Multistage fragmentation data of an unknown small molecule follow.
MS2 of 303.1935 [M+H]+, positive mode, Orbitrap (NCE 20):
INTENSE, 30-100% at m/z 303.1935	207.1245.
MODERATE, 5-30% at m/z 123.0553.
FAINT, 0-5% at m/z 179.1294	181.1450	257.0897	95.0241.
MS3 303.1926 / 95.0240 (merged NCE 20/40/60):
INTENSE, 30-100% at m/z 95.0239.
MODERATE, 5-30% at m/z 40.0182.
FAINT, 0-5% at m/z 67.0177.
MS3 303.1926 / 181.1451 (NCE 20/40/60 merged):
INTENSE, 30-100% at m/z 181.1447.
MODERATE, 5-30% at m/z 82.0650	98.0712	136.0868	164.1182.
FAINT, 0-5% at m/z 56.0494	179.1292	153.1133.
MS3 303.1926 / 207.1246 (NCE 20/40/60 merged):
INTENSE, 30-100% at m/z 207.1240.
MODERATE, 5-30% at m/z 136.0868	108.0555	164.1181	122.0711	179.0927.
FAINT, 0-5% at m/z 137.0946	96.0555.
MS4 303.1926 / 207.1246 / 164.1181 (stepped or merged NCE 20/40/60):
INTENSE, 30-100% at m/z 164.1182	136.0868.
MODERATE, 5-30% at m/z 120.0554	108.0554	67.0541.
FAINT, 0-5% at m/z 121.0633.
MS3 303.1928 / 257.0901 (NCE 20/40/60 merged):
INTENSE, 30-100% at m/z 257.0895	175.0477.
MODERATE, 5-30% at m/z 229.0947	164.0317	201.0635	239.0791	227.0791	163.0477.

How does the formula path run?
C15H23N6O+, minus C11H20N4 gives C4H3N2O+
C15H23N6O+, minus C6H6N2O gives C9H17N4+
C15H23N6O+, minus C5H8N2 gives C10H15N4O+, minus CHNO gives C9H14N3+
Question: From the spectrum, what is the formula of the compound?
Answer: C15H22N6O
Question: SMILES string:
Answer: CCn1cnnc1C1CCN(C(=O)c2ccnn2CC)CC1
Question: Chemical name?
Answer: 1-(1-ETHYL-1H-PYRAZOLE-5-CARBONYL)-4-(4-ETHYL-4H-1,2,4-TRIAZOL-3-YL)PIPERIDINE
